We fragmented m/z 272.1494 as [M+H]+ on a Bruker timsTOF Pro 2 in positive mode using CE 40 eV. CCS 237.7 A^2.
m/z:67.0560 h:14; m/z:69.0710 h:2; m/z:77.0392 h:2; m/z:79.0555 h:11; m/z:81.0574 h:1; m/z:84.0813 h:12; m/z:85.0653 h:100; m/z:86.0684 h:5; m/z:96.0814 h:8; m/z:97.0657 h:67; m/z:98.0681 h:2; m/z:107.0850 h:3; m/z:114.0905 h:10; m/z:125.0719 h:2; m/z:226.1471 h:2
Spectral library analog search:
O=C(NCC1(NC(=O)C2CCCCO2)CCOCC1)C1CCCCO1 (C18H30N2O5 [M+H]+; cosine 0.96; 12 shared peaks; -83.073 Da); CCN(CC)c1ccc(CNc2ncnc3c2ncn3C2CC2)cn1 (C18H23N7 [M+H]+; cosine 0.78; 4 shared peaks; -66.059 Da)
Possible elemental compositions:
C9H17F4N5 (+0.4 ppm), C13H21NO5 (+0.6 ppm), C14H25NS2 (-2.6 ppm), C6H19ClFN9 (-5.4 ppm), C14H22FNOS (+5.6 ppm); 13 CHNOPSFCl formulas within 10 ppm
Neutral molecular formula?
C13H21NO5
Which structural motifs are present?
carboxylic acid, amide
Canonical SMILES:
O1CCC(CNC(=O)C2CCCCO2)(C(=O)O)CC1
Compound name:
4-{[(oxan-2-yl)formamido]methyl}oxane-4-carboxylic acid
